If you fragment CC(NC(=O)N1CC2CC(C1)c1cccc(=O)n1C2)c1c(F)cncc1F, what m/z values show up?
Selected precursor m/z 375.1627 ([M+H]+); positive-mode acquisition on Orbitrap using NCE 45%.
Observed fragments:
large [above 30% of base peak]: m/z 146.060 [C9H8NO+] 148.076 [C9H10NO+] 160.075 [C10H10NO+] 189.102 [C11H13N2O+] 217.097 [C12H13N2O2+]
medium [5-30%]: m/z 44.049 [C2H6N+] 72.044 [C3H6NO+] 158.060 [C10H8NO+] 172.076 [C11H10NO+] 174.091 [C11H12NO+] 191.118 [C11H15N2O+]
